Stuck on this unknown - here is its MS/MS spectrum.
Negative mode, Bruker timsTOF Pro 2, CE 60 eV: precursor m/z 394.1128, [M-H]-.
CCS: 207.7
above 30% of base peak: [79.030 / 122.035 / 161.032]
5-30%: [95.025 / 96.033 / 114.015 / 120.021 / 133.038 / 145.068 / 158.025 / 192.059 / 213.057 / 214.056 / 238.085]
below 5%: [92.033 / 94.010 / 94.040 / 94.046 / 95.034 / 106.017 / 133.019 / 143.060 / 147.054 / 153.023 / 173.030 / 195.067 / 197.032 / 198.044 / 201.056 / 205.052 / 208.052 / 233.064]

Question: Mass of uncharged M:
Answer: 395.1205
Question: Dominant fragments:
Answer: 161.032 C6H4F3N2-; 122.035 C5H4N3O-; 95.025 C4H3N2O-; 94.040 C4H4N3-; 79.030 C4H3N2-
Question: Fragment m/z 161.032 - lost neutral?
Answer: C11H11N3O3
Question: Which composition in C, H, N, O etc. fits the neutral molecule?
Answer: C17H16F3N5O3
Question: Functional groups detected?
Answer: carboxylic acid, amide, aniline nitrogen, pyridine, piperidine, trifluoromethyl
Question: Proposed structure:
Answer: O=C(O)c1cnc(C(=O)NC2CCN(c3ccc(C(F)(F)F)cn3)CC2)cn1
